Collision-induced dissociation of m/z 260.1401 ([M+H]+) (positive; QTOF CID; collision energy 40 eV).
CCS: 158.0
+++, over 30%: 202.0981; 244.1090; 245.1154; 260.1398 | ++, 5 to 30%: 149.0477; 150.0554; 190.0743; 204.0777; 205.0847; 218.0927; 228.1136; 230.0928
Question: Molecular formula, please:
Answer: C14H17N3O2
Question: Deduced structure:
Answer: COc1ccc(-c2nnc3n2CCCC3)c(OC)c1
